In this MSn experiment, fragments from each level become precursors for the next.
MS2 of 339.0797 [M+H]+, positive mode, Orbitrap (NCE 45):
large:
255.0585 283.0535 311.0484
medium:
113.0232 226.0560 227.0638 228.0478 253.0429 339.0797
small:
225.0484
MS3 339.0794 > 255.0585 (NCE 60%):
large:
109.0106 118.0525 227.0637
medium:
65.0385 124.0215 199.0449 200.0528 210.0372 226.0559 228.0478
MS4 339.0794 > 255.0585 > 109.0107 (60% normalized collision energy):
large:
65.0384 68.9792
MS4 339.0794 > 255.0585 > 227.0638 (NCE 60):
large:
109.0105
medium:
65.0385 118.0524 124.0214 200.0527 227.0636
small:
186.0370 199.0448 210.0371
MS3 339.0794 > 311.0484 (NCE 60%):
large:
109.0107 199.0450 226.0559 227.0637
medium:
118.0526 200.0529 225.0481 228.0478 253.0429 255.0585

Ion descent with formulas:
C18H15N2O3S+ -(C4H4O2)-> C14H11N2OS+ -(CO)-> C13H11N2S+
C18H15N2O3S+ -(C2H4)-> C16H11N2O3S+
- Formula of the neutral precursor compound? C18H14N2O3S
- Suggested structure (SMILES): O=C(Nc1ccc(-c2nc3ccccc3s2)cc1)C1=COCCO1
